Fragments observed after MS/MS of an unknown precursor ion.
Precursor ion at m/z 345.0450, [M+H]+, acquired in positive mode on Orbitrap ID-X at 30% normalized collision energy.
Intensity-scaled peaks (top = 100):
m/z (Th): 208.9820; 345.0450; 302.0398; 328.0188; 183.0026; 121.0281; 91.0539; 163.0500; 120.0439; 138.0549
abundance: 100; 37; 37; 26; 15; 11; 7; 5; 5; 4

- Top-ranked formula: C17H13ClN2O2S
- Suggested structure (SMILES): Cc1ccc2c(Cl)c(C(=O)Nc3ccc(C(N)=O)cc3)sc2c1
- Compound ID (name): N-(4-carbamoylphenyl)-3-chloro-6-methyl-1-benzothiophene-2-carboxamide
